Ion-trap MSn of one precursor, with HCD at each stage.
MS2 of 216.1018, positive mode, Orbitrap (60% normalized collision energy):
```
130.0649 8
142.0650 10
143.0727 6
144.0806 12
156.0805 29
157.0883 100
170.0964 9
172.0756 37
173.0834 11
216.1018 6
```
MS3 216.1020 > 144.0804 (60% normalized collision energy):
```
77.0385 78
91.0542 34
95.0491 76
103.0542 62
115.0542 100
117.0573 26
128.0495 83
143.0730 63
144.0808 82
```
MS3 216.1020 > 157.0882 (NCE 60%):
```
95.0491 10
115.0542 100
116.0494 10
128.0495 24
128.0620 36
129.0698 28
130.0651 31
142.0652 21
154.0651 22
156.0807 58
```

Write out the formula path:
C13H14NO2+ -(C3H4O2)-> C10H10N+
C13H14NO2+ -(C2H3O2)-> C11H11N+
What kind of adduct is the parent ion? [M+H]+. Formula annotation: C13H13NO2. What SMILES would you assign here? c12ccccc1nc(C)c(CC)c2C(=O)O.
